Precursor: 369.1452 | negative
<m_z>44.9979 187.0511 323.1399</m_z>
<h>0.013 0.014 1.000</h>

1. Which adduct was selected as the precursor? [M+HCOO]-
2. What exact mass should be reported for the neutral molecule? 324.1474
3. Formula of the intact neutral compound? C19H20N2O3
4. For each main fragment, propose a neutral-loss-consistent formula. 323.1399 C19H19N2O3-
5. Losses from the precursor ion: CH2O2 (formic acid from the adduct) to 323.1399
6. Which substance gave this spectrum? 2-(3-methoxy-4-methylphenyl)-N-(1-oxo-1,2,3,4-tetrahydroisoquinolin-5-yl)acetamide
7. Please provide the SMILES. COc1cc(CC(=O)Nc2cccc3c2CCNC3=O)ccc1C
8. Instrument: Orbitrap ID-X
9. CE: NCE 15
